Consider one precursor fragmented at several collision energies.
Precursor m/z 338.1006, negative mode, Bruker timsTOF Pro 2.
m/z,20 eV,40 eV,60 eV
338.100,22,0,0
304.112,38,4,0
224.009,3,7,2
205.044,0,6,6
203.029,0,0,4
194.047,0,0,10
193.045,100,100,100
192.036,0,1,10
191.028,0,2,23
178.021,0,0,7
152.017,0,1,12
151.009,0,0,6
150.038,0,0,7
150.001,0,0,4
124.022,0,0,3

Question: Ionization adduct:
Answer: [M-H]-
Question: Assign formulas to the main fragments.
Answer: 193.045 C9H9N2OS-, 192.036 C9H8N2OS-, 191.028 C9H7N2OS-
Question: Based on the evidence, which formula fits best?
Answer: C15H21N3O2S2
Question: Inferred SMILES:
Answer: Cc1sc2nc(CSCC(=O)NC(C)(C)C)[nH]c(=O)c2c1C
